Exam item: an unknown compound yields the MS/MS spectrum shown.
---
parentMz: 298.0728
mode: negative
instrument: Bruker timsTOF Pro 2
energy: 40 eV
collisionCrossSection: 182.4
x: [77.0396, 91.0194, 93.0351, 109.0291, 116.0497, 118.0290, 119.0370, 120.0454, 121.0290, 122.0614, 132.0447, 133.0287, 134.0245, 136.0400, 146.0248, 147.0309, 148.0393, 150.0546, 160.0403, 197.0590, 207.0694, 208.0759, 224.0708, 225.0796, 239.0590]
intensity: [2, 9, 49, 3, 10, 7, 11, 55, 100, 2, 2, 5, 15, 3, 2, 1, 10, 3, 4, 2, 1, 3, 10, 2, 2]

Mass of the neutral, [M-H]- basis: 298.0728 + 1.0073 = 299.0801 Da
Of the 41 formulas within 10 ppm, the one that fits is C16H13NO5 (+2.4 ppm, RDBE 11).
Key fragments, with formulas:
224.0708 C14H10NO2-, loss of C2H2O3
148.0393 C8H6NO2-, loss of C8H6O3
134.0245 C7H4NO2-, loss of C9H8O3
121.0290 C7H5O2-, loss of C9H7NO3
120.0454 C7H6NO-, loss of C9H6O4
116.0497 C8H6N-, loss of C8H6O5
93.0351 C6H5O-, loss of C10H7NO4
Fragment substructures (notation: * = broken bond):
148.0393 *NCc1cccc2c1OCO2
120.0454 *NC(=O)c1ccc(*)cc1
Compound: O=C(O)c1ccc(C(=O)NCc2cccc3c2OCO3)cc1; Formula: C16H13NO5
